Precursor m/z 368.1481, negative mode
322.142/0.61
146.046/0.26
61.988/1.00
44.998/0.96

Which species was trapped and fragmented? [M+HCOO]-. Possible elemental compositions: C16H17N7O (+1.4 ppm), C15H30ClNS2 (-2.9 ppm), C14H27FNO2PS (+4.6 ppm); 18 CHNOPSFCl formulas within 5 ppm. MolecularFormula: C16H17N7O. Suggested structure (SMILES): C(=O)(NCc1nnc2ccc(N3CCCC3)nn12)c1ccncc1. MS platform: Orbitrap ID-X. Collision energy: stepped or merged NCE 15/20/60.
